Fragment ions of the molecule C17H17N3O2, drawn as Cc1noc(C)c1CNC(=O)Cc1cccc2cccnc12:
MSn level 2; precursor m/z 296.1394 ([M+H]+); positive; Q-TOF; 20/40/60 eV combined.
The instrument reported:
110.0609 7 C6H8NO+
115.0550 7
116.0514 3
141.0584 8 C10H7N+
142.0661 100 C10H8N+
170.0613 80 C11H8NO+
296.1402 5 C17H18N3O2+
